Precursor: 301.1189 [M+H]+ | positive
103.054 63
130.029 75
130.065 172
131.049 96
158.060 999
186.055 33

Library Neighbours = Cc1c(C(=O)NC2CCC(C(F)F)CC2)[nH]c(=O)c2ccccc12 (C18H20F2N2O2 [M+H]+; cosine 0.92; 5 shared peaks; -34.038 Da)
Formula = C16H16N2O4
Smiles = Cc1c(C(=O)NC2CC(C(=O)O)C2)[nH]c(=O)c2ccccc12
Instrument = Bruker timsTOF Pro 2
Collision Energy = 40 eV
Ccs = 174.5
